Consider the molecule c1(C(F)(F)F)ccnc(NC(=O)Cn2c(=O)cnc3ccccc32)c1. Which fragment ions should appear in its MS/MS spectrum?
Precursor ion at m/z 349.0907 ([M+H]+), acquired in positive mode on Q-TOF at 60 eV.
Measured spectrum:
      质荷比      相对强度        归属
-----------------------------
  131.061       100   C8H7N2+
  104.050        17
  163.049        12 C6H6F3N2+
   77.039         7     C6H5+
  146.022         7  C6H3F3N+
  187.051         3 C10H7N2O2+
Collision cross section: 175.6
